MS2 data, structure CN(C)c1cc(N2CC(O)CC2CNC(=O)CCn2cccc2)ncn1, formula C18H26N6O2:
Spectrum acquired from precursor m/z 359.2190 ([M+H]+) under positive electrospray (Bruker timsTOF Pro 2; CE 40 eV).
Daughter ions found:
Mid [5-30%] at m/z 139.099 181.109 292.177 341.209.
High [30-100%] at m/z 203.130 221.140 359.221.
